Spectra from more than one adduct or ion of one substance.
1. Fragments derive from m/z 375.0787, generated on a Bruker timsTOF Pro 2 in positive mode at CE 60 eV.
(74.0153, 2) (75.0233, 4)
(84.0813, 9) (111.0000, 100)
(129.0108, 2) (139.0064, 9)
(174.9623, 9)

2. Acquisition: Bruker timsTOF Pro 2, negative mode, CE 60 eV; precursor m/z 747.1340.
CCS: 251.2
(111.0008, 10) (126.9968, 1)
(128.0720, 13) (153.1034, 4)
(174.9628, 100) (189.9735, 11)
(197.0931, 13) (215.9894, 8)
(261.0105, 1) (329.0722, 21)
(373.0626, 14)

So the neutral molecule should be 374.0714 from 375.0787 as [M+H]+, 374.0706 from 747.1340 as [2M-H]-.
Give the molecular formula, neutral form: C15H19ClN2O5S
Which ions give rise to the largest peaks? from the [2M-H]- precursor, 197.0931 C9H13N2O3-; 189.9735 C6H5ClNO2S-; 174.9628 C6H4ClO2S-; 128.0720 C6H10NO2-; 111.0008 C6H4Cl-
Structure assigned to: 2-[2-(4-chlorobenzenesulfonamido)propanamido]hex-5-enoic acid
Which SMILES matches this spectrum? c1cc(S(=O)(=O)NC(C)C(=O)NC(CCC=C)C(=O)O)ccc1Cl
